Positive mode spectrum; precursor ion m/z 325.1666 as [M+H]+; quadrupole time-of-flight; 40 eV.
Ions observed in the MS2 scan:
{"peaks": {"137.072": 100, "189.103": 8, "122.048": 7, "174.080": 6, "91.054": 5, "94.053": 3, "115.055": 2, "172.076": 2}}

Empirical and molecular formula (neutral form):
C18H20N4O2
Suggested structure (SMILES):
COc1cccc(C2(c3noc(-c4cc(C(C)C)[nH]n4)n3)CC2)c1
